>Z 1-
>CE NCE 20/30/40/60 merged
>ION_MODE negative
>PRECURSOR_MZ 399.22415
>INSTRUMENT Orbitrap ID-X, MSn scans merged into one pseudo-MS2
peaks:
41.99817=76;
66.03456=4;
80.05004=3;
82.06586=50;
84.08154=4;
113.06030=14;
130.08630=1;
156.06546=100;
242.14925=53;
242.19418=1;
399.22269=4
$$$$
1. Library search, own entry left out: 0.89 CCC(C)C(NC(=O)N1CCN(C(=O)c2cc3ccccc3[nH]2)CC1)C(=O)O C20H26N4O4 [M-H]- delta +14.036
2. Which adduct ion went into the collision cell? [M-H]-
3. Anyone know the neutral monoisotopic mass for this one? 400.2322
4. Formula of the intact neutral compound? C18H32N4O6
5. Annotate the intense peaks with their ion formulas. 113.06030 C6H9O2-; 84.08154 C5H10N-; 82.06586 C5H8N-; 66.03456 C4H4N-; 41.99817 CNO-
6. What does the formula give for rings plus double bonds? 5
7. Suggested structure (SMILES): OC(=O)C(NC(=O)N1CCN(C(=O)NC(C(=O)O)C(C)CC)CC1)C(C)CC
